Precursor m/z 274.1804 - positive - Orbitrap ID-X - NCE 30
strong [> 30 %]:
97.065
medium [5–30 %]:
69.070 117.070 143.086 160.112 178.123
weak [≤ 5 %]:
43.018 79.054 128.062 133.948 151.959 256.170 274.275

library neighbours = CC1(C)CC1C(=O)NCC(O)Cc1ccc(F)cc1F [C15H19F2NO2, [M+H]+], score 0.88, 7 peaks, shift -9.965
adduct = [M+H]+
formula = C17H23NO2
rdbe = 7
smiles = CC1(C)CC1C(=O)NCC1CCC(c2ccccc2)O1
